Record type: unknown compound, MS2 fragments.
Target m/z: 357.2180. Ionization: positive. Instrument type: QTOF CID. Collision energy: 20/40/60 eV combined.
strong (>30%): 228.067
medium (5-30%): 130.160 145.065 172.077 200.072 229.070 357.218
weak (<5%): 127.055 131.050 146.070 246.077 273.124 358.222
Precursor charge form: [M+H]+. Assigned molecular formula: C21H28N2O3. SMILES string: CCC(CC)CN(CC)C(=O)c1cc(-c2ccc(O)cc2)c(C)[nH]c1=O.
